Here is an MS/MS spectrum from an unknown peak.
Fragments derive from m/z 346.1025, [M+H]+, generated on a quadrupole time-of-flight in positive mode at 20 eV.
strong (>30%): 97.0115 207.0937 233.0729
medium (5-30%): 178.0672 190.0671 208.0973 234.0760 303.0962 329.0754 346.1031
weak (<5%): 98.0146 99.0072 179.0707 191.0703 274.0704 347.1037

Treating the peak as [M+H]+ leaves a neutral of 346.1025 - 1.0073 = 345.0952 Da.
Accurate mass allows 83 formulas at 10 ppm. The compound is C17H16FN3O2S (+1.4 ppm, 11 rings plus double bonds).
Fragment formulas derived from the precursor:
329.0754 C17H14FN2O2S+, loss of ammonia (H3N)
233.0729 C12H10FN2O2+, loss of C5H7NS
207.0937 C11H12FN2O+, loss of C6H5NOS
190.0671 C11H9FNO+, loss of C6H8N2OS
178.0672 C10H9FNO+, loss of C7H8N2OS
Correct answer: c1(CNC(=O)NCCc2coc(-c3ccc(F)cc3)n2)cccs1 with formula C17H16FN3O2S
